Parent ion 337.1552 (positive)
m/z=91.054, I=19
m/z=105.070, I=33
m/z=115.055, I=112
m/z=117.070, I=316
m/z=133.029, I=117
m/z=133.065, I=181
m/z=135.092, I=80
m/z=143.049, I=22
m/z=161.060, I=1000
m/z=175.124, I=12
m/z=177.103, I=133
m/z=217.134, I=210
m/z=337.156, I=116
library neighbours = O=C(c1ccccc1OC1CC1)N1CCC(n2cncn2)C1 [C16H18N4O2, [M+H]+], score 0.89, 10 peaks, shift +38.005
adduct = [M+H]+
neutral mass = 336.1474
formula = C20H20N2O3
smiles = CN1C(=O)CCN(C(=O)c2ccccc2OC2CC2)c2ccccc21
instrument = Bruker timsTOF Pro 2
collision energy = 20 eV
ccs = 177.4
